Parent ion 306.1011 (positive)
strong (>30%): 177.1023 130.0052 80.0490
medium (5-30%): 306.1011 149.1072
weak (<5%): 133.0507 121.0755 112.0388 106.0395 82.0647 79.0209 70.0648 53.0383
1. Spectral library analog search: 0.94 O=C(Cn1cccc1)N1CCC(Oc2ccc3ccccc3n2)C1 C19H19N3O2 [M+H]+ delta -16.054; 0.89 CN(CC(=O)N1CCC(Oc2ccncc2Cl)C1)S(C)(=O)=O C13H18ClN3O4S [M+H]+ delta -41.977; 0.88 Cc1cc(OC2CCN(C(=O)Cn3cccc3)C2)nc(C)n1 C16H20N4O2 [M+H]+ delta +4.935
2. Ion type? [M+H]+
3. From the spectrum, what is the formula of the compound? C15H16ClN3O2
4. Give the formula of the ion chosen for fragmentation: C15H17ClN3O2+
5. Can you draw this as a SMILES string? O=C(Cn1cccc1)N1CCC(Oc2ccncc2Cl)C1
6. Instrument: Orbitrap ID-X
7. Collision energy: NCE 15/20/60 merged
